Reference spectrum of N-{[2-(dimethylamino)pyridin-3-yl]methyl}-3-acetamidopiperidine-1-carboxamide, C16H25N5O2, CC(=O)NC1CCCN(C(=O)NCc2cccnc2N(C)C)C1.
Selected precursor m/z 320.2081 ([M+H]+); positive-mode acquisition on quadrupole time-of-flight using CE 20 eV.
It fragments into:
- intense (> 30 %): 178.0979, 143.1183
- moderate (5–30 %): 135.0923, 320.2083, 169.0980, 123.0925
